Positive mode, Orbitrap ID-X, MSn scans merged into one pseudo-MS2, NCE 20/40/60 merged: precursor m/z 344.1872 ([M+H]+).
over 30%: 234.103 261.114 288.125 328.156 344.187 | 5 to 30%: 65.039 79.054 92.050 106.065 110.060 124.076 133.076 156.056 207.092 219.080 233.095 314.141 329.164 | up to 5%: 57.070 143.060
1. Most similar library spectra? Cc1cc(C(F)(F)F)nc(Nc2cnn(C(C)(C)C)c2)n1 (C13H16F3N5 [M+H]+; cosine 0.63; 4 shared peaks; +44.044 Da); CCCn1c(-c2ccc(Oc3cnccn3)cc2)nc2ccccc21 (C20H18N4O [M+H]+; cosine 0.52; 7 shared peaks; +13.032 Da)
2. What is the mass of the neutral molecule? 343.1797
3. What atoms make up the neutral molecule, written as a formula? C21H21N5
4. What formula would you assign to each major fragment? 329.164 C20H19N5+; 328.156 C20H18N5+; 314.141 C19H16N5+; 288.125 C17H14N5+; 234.103 C15H12N3+; 219.080 C14H9N3+; 106.065 C7H8N+; 92.050 C6H6N+
5. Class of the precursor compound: Organoheterocyclic compounds > Diazanaphthalenes > Benzodiazines
6. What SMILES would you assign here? Cc1cccc(-c2[nH]c(C(C)(C)C)nc2-c2ccc3nccnc3c2)n1
